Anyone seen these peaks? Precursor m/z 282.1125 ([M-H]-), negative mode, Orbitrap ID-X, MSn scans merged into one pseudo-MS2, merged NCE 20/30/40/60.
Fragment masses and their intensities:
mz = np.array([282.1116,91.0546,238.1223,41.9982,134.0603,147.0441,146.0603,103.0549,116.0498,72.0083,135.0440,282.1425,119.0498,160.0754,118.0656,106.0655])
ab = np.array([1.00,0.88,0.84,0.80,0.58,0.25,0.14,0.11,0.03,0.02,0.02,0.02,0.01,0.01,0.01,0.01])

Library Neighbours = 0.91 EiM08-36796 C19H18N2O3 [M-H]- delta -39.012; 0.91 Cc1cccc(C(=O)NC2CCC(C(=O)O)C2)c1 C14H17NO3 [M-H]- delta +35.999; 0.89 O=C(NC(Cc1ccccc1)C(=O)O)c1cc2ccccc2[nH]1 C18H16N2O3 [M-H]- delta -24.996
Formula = C17H17NO3
Smiles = c1cc(C(=O)NC(Cc2ccccc2)C(=O)O)ccc1C
Name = p-toluic-acid L-phenylalanine
